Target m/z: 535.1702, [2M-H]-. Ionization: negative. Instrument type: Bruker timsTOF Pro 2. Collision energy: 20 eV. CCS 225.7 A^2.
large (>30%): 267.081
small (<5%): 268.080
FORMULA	C12H16N2O3S
PRECURSOR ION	C24H31N4O6S2-
FRAGMENTS	267.081 C12H15N2O3S-
RDBE	6
